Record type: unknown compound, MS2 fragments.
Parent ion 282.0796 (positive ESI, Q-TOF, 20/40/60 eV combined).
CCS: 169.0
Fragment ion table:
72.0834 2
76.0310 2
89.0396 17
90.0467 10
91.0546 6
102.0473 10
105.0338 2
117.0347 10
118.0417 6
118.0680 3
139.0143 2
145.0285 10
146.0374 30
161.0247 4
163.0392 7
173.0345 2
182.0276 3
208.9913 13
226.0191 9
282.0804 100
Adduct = [M+H]+
Formula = C13H15NO4S
Name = N-(2-methylpropyl)-2-oxo-2H-chromene-6-sulfonamide
Smiles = CC(C)CNS(=O)(=O)c1ccc2oc(=O)ccc2c1
